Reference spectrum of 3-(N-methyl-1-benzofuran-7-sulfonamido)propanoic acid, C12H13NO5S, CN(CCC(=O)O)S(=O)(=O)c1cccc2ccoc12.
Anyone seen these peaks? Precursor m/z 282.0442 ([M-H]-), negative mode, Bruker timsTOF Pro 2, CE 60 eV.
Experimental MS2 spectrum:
strong [30-100%] at m/z 117.034 [C8H5O-].
medium [5-30%] at m/z 63.963 [O2S-]; 64.971 [HO2S-]; 131.038; 144.044; 146.060.
weak [0-5%] at m/z 91.983 [CH2NO2S-]; 93.997 [CH4NO2S-]; 116.049; 128.051; 133.030.
CCS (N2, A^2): 161.3
